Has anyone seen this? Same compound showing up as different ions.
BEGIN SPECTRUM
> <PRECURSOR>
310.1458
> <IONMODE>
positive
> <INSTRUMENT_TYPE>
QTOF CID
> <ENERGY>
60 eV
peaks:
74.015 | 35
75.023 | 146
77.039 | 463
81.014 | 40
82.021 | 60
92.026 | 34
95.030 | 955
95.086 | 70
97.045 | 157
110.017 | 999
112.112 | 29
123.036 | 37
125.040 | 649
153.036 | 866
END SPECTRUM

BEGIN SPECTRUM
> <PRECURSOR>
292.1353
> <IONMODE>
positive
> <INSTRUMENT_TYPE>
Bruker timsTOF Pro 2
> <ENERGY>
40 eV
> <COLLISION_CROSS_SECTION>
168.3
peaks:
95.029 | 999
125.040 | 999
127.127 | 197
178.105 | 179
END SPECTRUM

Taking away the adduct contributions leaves 309.1385 from 310.1458 as [M+H]+; 309.1386 from 292.1353 as [M+H-H2O]+.
Formula	C16H20FNO4
Fragments	from the [M+H]+ precursor, 153.036 C8H6FO2+, 125.040 C7H6FO+, 110.017 C6H3FO+, 95.030 C6H4F+, 77.039 C6H5+
Smiles	COc1cccc(C(=O)NC2(C(=O)O)CCC(C)CC2)c1F
